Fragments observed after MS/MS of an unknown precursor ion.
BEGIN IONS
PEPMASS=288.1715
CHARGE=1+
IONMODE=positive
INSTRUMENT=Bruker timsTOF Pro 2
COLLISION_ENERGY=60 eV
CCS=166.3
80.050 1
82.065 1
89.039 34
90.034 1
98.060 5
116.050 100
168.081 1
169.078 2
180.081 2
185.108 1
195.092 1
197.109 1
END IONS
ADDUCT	[M+H]+
NEUTRAL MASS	287.1634
PRECURSOR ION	C16H22N3O2+
FRAGMENTS	116.050 C8H6N+, 98.060 C5H8NO+, 89.039 C7H5+
FORMULA	C16H21N3O2
RDBE	8
GROUPS	amide; methoxy; tertiary amine; nitrile; benzene ring; pyrrolidine
SMILES	CNC(=O)C1(COC)CCCN1Cc1ccccc1C#N
